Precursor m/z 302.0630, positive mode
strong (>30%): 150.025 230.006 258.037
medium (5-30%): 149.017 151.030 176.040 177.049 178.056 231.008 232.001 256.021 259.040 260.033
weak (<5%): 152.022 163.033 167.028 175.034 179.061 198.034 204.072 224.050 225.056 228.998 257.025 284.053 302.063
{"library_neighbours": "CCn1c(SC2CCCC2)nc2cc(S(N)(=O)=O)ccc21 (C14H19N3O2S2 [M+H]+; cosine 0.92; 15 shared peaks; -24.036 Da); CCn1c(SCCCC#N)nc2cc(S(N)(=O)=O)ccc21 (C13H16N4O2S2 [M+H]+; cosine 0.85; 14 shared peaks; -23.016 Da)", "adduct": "[M+H]+", "neutral_mass": "301.0555", "candidate_formulas": "C11H15N3O3S2 (+0.8 ppm), C9H20NO4PS2 (-4.7 ppm), C10H12ClN5O4 (-6.8 ppm), C7H12F5NO6 (-9.1 ppm); 53 CHNOPSFCl formulas within 10 ppm", "formula": "C11H15N3O3S2", "smiles": "CCn1c(SCCO)nc2cc(S(N)(=O)=O)ccc21", "instrument": "Bruker timsTOF Pro 2", "collision_energy": "40 eV", "ccs": "168.9"}
